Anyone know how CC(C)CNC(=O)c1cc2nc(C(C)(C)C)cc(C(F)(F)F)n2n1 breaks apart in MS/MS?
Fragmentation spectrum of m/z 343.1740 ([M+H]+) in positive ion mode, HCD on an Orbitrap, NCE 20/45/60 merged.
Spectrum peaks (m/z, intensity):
Big peaks (over 30%):
288.096 343.174
Mid-size peaks (5 to 30%):
57.070 227.067 269.101 273.072
Small peaks (up to 5%):
226.059 244.105 270.085 287.111
